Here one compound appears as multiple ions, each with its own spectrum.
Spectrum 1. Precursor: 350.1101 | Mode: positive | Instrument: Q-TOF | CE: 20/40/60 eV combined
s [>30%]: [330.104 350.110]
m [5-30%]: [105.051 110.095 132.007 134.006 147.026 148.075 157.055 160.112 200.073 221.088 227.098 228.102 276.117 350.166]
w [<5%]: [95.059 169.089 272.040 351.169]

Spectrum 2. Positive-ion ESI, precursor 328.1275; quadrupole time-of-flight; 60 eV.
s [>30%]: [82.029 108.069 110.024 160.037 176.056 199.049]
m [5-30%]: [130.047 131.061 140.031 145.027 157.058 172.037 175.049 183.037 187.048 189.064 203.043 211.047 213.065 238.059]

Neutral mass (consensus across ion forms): 327.1209 from 350.1101 as [M+Na]+; 327.1202 from 328.1275 as [M+H]+
Which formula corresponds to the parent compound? C15H16F3N3O2
Give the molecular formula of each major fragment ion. from the [M+H]+ precursor, 199.049 C9H6F3N2+; 176.056 C7H7F3N2+; 160.037 C7H5F3N+; 110.024 C5H4NO2+; 82.029 C4H4NO+
Q: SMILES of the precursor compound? CCCNc1ccc(C(F)(F)F)cc1NC(=O)Cc1ccon1
Which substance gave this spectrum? 2-(1,2-oxazol-3-yl)-N-[2-(propylamino)-5-(trifluoromethyl)phenyl]acetamide
